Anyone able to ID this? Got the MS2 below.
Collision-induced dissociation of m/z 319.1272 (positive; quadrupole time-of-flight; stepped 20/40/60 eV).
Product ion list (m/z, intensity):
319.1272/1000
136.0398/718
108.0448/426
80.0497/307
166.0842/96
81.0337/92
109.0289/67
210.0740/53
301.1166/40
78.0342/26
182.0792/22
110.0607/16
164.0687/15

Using [M+H]+, the arithmetic 319.1272 - 1.0073 gives 318.1199 Da for M.
Filtering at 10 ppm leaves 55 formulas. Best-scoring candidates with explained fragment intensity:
C14H17F3N2O3 +2.5 ppm, 100%
C12H14N8O3 +3.3 ppm, 100%
C16H18N2O5 -5.2 ppm, 100%
Fragment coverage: C14H17F3N2O3 equals C12H14N8O3. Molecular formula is C14H17F3N2O3 (+2.5 ppm, RDBE 6).
Annotated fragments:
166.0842 C7H11F3N+, loss of C7H7NO3
136.0398 C7H6NO2+, loss of C7H12F3NO
108.0448 C6H6NO+, loss of C8H12F3NO2
81.0337 C5H5O+, loss of C9H13F3N2O2
80.0497 C5H6N+, loss of C9H12F3NO3
The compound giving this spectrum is [1-(4-cyclopropyl-1,3-oxazole-5-carbonyl)-4-(trifluoromethyl)piperidin-3-yl]methanol, C14H17F3N2O3, SMILES O=C(c1ocnc1C1CC1)N1CCC(C(F)(F)F)C(CO)C1.
Chiral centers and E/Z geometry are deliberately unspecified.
